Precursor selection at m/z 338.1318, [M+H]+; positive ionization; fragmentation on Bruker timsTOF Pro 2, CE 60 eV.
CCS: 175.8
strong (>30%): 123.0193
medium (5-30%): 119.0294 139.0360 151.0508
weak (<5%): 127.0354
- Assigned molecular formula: C16H17F2N3O3
- Substructure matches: amide; methoxy; benzene ring; pyrazole; aryl fluoride
- Structural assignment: COCC(NC(=O)c1cnn2c1OCCC2)c1ccc(F)c(F)c1
- Which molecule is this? N-[1-(3,4-difluorophenyl)-2-methoxyethyl]-5H,6H,7H-pyrazolo[3,2-b][1,3]oxazine-3-carboxamide
